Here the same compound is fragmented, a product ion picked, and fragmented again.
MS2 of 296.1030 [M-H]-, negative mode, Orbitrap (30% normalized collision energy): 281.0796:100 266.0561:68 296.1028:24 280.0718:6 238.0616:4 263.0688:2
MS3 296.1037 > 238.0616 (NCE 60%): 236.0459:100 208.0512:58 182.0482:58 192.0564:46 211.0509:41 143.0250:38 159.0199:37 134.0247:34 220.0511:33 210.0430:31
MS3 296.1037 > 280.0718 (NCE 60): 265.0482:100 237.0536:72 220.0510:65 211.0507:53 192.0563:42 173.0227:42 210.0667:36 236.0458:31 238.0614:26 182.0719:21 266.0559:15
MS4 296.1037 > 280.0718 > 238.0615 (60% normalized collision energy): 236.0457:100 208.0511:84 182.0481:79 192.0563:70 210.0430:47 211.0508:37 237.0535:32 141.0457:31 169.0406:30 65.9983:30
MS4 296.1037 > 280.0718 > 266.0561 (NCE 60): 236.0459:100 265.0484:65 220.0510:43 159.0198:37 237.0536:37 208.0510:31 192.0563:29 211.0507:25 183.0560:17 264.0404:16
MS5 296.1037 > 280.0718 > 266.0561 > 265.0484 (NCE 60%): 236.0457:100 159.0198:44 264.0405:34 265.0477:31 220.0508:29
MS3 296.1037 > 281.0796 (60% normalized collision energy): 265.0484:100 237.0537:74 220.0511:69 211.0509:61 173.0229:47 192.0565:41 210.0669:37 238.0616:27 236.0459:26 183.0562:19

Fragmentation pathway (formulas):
C16H14N3O3- -(C3H6O)-> C13H8N3O2-
C16H14N3O3- -(CH4)-> C15H10N3O3- -(C2H2O)-> C13H8N3O2-
C16H14N3O3- -(CH4)-> C15H10N3O3- -(CH2)-> C14H8N3O3- -(H)-> C14H7N3O3-
C16H14N3O3- -(CH3)-> C15H11N3O3-
formula: C16H15N3O3
class: Organoheterocyclic compounds > Diazanaphthalenes > Benzodiazines
smiles: COc1cc2ncnc(Nc3ccc(O)cc3)c2cc1OC
name: JANEX-1
